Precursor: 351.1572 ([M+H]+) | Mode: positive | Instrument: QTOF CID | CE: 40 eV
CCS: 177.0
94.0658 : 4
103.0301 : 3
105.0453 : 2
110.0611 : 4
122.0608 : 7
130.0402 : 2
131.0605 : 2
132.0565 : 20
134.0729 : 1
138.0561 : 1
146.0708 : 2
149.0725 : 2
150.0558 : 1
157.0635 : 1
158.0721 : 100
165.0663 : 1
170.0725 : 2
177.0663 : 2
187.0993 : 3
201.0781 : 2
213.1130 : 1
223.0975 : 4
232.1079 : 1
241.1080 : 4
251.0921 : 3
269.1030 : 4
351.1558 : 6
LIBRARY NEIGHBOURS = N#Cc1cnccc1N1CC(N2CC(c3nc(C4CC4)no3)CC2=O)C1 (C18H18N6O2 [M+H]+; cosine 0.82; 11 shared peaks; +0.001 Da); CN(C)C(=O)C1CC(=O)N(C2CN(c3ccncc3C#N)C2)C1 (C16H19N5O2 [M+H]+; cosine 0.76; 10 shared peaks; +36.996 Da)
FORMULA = C18H18N6O2
PRECURSOR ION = C18H19N6O2+
SMILES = N#Cc1cccnc1N1CC(N2CC(c3nc(C4CC4)no3)CC2=O)C1
